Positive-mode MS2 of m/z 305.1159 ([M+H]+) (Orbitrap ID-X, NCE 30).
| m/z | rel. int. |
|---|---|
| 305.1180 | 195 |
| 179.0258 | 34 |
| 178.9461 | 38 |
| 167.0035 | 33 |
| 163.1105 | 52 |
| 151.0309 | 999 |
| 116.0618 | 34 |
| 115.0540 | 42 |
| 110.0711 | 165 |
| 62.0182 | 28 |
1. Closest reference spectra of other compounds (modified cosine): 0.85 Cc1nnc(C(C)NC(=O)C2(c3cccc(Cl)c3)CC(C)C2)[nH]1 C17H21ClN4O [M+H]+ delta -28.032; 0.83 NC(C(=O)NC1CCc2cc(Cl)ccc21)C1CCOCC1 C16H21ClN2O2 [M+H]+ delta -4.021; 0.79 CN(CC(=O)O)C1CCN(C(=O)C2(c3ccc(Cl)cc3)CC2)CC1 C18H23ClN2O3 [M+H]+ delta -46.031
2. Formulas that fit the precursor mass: C10H22F2N2O2S2 (-1.5 ppm), C15H17ClN4O (-1.5 ppm), C10H14F2N6O3 (-3.0 ppm), C13H21O6P (+3.4 ppm), C18H15F3O (+3.7 ppm); 27 CHNOPSFCl formulas within 5 ppm
3. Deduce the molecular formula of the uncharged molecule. C15H17ClN4O
4. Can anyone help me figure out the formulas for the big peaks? 179.0258 C10H8ClO+; 151.0309 C9H8Cl+; 116.0618 C9H8+; 115.0540 C9H7+; 110.0711 C5H8N3+
5. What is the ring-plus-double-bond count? 9
6. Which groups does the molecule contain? amide, benzene ring, aryl chloride
7. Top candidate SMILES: Cc1nnc(CNC(=O)C2(c3ccc(Cl)cc3)CC2)n1C
